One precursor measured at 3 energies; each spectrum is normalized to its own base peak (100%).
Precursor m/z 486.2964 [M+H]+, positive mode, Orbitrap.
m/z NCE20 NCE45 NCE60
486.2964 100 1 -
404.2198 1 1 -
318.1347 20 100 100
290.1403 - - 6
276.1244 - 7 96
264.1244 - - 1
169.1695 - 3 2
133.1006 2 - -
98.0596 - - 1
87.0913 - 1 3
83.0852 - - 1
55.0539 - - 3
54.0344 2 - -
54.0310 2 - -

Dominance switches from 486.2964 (C28H36N7O+) to 318.1347 (C18H16N5O+) across the collision energy range.
FRAGMENTS: 318.1347 C18H16N5O+; 276.1244 C16H14N5+
FORMULA: C28H35N7O
SMILES: Cc1ccc(-c2cc3c4nnc(CCC(=O)N5CCN(C6CCCCC6)CC5)n4ccn3n2)cc1C
